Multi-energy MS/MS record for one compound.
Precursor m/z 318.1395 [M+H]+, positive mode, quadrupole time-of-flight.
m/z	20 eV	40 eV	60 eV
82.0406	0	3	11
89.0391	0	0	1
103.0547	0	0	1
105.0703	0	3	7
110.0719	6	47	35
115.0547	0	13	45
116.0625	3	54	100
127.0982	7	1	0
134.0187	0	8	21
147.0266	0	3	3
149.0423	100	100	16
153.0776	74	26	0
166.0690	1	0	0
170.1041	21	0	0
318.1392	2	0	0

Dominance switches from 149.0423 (C9H9S+) to 116.0625 (C9H8+) across the collision energy range.
1. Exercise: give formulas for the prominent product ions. 170.1041 C6H12N5O+, 153.0776 C6H9N4O+, 149.0423 C9H9S+, 134.0187 C8H6S+, 116.0625 C9H8+, 115.0547 C9H7+, 110.0719 C5H8N3+, 82.0406 C3H4N3+
2. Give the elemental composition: C15H19N5OS
3. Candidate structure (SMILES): O=C(NCCCc1nc[nH]n1)NC1CCSc2ccccc21
4. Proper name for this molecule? 1-(3,4-dihydro-2H-1-benzothiopyran-4-yl)-3-[3-(1H-1,2,4-triazol-3-yl)propyl]urea
